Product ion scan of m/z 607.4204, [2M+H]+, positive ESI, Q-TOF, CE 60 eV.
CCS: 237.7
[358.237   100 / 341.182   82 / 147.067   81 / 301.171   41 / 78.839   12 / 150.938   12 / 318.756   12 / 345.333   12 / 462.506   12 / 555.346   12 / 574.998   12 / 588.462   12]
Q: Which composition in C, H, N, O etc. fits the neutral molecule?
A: C16H25N5O
Q: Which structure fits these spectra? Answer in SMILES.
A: C(=O)(Nc1cc2n(n1)CCNC2)C1NCCC2CCCCC21
Q: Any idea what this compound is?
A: N-{4H,5H,6H,7H-pyrazolo[1,5-a]pyrazin-2-yl}-decahydroisoquinoline-1-carboxamide
